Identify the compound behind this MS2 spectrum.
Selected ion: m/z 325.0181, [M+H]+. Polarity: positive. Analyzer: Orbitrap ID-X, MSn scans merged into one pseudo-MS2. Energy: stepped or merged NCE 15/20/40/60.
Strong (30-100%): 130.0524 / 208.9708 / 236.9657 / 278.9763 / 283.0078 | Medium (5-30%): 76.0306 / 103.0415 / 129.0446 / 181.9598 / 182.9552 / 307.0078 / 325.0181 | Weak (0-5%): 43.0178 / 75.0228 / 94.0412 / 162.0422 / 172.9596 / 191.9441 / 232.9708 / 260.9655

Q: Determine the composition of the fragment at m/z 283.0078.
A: C11H12BrN2O2+
Q: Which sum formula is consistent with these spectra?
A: C13H13BrN2O3
Q: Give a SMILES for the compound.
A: CCOC(=O)c1[nH]c2ccc(Br)cc2c1NC(C)=O
